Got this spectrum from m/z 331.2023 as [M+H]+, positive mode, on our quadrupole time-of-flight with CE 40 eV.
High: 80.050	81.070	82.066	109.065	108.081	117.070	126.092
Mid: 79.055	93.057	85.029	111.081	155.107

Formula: C19H26N2O3. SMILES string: CCOC1CC(NC(=O)NC2Cc3ccccc3C2)C12CCCO2.
